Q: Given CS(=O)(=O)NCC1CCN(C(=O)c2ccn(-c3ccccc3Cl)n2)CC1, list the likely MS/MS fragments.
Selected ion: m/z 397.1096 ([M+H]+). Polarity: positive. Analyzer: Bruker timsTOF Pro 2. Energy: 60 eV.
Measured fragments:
# Product m/z;Relative;annotation
110.9999;5;C6H4Cl+
114.0338;8;
115.0415;8;
138.0108;3;
141.0450;13;C9H5N2+
142.0528;85;
150.0110;7;
170.0479;7;
205.0169;100;C10H6ClN2O+
Ion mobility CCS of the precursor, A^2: 193.1
